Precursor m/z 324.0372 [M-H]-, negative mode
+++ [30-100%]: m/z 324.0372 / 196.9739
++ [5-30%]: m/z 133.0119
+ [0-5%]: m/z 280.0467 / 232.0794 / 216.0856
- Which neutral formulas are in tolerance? C14H15NO4S2 (+0.7 ppm), C9H16ClN5O2S2 (+3.3 ppm), C19H13Cl2N (+6.1 ppm); 80 CHNOPSFCl formulas within 10 ppm
- Molecular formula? C14H15NO4S2
- Exercise: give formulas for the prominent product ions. 280.0467 C13H14NO2S2-, 196.9739 C8H5O2S2-, 133.0119 C8H5S-
- Best-matching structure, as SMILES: O=C(O)C1CCCCN1S(=O)(=O)c1csc2ccccc12
- Known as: 1-(1-benzothiophene-3-sulfonyl)piperidine-2-carboxylic acid
- MS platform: Bruker timsTOF Pro 2
- Energy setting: 20 eV
- Collision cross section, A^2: 171.0
